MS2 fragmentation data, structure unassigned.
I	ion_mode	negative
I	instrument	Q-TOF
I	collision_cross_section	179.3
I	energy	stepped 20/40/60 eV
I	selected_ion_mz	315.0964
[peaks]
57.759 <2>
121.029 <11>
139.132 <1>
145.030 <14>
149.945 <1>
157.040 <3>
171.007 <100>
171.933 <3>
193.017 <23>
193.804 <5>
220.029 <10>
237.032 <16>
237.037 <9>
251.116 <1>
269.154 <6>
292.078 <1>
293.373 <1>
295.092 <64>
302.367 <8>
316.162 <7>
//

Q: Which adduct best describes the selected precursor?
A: [M-H]-
Q: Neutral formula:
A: C14H15F3N2O3
Q: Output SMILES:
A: COC1CC(C(N)=O)N(C(=O)Cc2cc(F)c(F)cc2F)C1
Q: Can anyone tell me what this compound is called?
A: (2S,4S)-4-methoxy-1-[2-(2,4,5-trifluorophenyl)acetyl]pyrrolidine-2-carboxamide
